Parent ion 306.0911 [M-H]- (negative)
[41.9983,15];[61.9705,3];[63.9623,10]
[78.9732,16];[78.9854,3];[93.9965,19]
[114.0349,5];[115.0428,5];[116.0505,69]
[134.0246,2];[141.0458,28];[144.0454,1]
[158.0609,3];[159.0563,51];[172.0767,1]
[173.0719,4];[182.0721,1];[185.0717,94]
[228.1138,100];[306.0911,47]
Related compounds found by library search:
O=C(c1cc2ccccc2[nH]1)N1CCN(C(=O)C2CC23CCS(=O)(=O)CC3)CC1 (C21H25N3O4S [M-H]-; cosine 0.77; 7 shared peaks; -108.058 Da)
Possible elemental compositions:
C12H19FNO5P (-0.4 ppm), C15H10FN7 (+0.7 ppm), C14H17N3O3S (-2.2 ppm), C16H18ClNO3 (+2.8 ppm); 23 CHNOPSFCl formulas within 5 ppm
From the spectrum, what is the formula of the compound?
C14H17N3O3S
Ion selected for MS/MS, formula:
C14H16N3O3S-
Main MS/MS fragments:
228.1138 C13H14N3O-, 185.0717 C11H9N2O-, 159.0563 C9H7N2O-, 141.0458 C9H5N2-, 116.0505 C8H6N-, 93.9965 CH4NO2S-, 78.9732 HNO2S-, 41.9983 CNO-
If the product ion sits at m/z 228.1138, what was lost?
CH2O2S
Functional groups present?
amide; sulfonamide; benzene ring; indole; piperazine
Top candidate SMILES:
CS(=O)(=O)N1CCN(C(=O)c2cccc3cc[nH]c23)CC1
Instrument:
Orbitrap ID-X, MSn scans merged into one pseudo-MS2
Collision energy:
merged NCE 20/30/40/60
